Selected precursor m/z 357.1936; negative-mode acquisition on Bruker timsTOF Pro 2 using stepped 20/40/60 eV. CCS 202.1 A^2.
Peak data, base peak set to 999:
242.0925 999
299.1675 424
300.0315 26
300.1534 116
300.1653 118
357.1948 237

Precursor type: [M-H]-. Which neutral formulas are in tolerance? C10H28FN8O3P (+0.8 ppm), C19H26N4O3 (+1.1 ppm), C16H30N4O3S (-8.3 ppm); 45 CHNOPSFCl formulas within 10 ppm. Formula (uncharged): C19H26N4O3. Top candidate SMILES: c1(NC(=O)c2c(C)nn(C(C)(C)C)c2C)ccc(OCC(N)=O)cc1C. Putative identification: 1-tert-butyl-N-[4-(carbamoylmethoxy)-2-methylphenyl]-3,5-dimethyl-1H-pyrazole-4-carboxamide.
